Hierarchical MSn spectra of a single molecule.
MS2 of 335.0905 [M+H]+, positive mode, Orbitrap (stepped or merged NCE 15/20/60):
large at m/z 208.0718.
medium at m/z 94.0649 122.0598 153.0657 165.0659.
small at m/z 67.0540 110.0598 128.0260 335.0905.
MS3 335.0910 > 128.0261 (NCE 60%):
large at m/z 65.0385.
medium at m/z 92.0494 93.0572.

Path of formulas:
C15H16ClN4O3+ -(C9H9N3O3)-> C6H7ClN+
Q: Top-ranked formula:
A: C15H15ClN4O3
Q: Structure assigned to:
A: N-(2-chlorophenyl)-3-(2,6-dioxo-1,2,3,6-tetrahydropyrimidin-4-yl)pyrrolidine-1-carboxamide
Q: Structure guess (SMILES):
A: O=C(Nc1ccccc1Cl)N1CCC(c2cc(=O)[nH]c(=O)[nH]2)C1
